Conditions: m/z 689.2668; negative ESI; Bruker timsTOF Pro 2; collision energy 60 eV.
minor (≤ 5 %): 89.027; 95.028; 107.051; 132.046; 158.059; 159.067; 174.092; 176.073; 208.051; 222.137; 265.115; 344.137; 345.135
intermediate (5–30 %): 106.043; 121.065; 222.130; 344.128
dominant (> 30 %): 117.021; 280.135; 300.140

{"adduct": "[2M-H]-", "fragments": "121.065 C8H9O-, 107.051 C7H7O-", "formula": "C19H20FNO4", "rdbe": "10", "smiles": "COc1ccccc1CC(C)(C)NC(=O)c1ccc(C(=O)O)cc1F"}
